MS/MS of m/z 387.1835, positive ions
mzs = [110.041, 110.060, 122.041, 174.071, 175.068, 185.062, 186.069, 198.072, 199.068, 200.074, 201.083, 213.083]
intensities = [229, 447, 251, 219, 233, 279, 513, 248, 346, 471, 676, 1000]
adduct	[M+H]+
formula	C20H23FN4O3
precursor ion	C20H24FN4O3+
smiles	CN1C(=O)CC(CNC(=O)C2CCOC2)C1c1cnn(-c2ccc(F)cc2)c1
instrument	Bruker timsTOF Pro 2
collision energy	60 eV
ccs	193.2
